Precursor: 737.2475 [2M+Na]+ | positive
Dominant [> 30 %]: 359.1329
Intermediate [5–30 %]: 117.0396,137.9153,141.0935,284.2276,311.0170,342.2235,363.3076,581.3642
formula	C19H17F2N3O2
rdbe	12
instrument	Bruker timsTOF Pro 2
collision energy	40 eV
ccs	245.1
